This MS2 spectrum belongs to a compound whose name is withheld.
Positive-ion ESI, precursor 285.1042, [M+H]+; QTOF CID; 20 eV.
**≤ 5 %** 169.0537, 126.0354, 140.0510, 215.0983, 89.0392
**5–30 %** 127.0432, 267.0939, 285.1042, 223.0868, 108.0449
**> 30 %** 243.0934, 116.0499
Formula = C16H13FN2O2
Smiles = CC(=O)Nc1ccc(OCc2cccc(C#N)c2)c(F)c1
